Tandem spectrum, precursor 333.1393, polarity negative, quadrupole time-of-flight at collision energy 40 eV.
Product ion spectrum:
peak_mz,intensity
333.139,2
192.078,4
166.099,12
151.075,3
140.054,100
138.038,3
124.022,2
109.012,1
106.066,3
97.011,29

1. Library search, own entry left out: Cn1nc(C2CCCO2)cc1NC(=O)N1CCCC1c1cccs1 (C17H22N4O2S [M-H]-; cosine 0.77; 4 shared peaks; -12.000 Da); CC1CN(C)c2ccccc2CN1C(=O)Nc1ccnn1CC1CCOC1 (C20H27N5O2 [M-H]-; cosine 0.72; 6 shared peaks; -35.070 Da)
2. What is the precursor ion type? [M-H]-
3. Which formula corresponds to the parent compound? C16H22N4O2S
4. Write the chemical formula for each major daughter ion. 166.099 C8H12N3O-, 140.054 C7H10NS-, 97.011 C5H5S-
5. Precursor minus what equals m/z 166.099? C8H9NOS
6. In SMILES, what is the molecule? Cc1ccc(CN(C)C(=O)Nc2cc(C3CCCO3)nn2C)s1
